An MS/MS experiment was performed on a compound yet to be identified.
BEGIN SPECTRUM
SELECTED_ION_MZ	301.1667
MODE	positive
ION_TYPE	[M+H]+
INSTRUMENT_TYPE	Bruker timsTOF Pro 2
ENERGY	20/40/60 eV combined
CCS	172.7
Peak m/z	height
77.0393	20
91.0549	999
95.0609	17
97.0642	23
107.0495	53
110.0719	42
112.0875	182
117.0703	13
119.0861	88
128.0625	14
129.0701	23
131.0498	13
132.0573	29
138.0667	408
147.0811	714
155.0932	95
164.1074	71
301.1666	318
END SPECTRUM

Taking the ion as [M+H]+, the neutral mass is 301.1667 - 1.0073 = 300.1594 Da.
Got 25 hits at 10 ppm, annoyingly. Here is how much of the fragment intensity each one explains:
C16H20N4O2 +2.7 ppm, 100%
C9H17FN10O +7.8 ppm, 100%
C11H18F2N8 -9.4 ppm, 100%
Although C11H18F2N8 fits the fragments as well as C16H20N4O2 does, the formula is C16H20N4O2 (+2.7 ppm, RDBE 9).
Diagnostic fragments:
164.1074 C10H14NO+, loss of C6H7N3O
155.0932 C6H11N4O+, loss of C10H10O
147.0811 C10H11O+, loss of C6H10N4O
138.0667 C6H8N3O+, loss of C10H13NO
119.0861 C9H11+, loss of C7H10N4O2
112.0875 C5H10N3+, loss of C11H11NO2
91.0549 C7H7+, loss of C9H14N4O2; benzyl/tropylium
Observed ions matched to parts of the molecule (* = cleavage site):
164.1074 *NC(C)C1COc2ccccc21
155.0932 *NC(=O)Nc1cc(C)n(C)n1
147.0811 *C(C)C1COc2ccccc21
138.0667 *C(=O)Nc1cc(C)n(C)n1
The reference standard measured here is 1-[1-(2,3-dihydro-1-benzofuran-3-yl)ethyl]-3-(1,5-dimethyl-1H-pyrazol-3-yl)urea, C16H20N4O2, Cc1cc(NC(=O)NC(C)C2COc3ccccc32)nn1C.
